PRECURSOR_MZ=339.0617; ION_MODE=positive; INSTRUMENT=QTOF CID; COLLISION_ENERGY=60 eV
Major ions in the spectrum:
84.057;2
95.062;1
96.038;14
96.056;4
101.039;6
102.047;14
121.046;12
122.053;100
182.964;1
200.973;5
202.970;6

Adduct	[M+H]+
Precursor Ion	C14H17BrFN4+
Formula	C14H16BrFN4
Smiles	CC(NC1CCc2ncnn2C1)c1ccc(Br)cc1F
Name	N-[1-(4-bromo-2-fluorophenyl)ethyl]-5H,6H,7H,8H-[1,2,4]triazolo[1,5-a]pyridin-6-amine
